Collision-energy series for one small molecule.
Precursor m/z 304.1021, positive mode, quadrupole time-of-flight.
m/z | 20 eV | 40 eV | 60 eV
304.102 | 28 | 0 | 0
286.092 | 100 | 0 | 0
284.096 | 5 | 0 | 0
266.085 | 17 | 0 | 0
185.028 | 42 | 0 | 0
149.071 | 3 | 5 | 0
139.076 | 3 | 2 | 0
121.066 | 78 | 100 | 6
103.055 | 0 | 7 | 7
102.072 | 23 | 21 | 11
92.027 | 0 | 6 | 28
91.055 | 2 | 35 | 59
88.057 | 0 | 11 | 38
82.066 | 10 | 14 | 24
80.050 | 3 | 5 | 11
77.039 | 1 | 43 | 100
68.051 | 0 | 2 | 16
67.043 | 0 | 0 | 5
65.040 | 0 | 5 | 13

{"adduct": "[M+H]+", "fragments": "286.092 C13H17FNO3S+, 102.072 C5H9FN+, 91.055 C7H7+, 88.057 C4H7FN+, 82.066 C5H8N+, 68.051 C4H6N+", "formula": "C13H18FNO4S", "smiles": "CCOc1cccc(S(=O)(=O)N2CC(F)CC2CO)c1", "name": "[(2S,4S)-1-(3-ethoxybenzenesulfonyl)-4-fluoropyrrolidin-2-yl]methanol"}
